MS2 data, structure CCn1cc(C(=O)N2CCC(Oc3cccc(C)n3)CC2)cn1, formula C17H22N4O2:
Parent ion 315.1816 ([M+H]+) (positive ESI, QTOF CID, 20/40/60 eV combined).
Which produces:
92.0494;24
95.0240;467
110.0603;49
123.0556;1000
206.1294;311
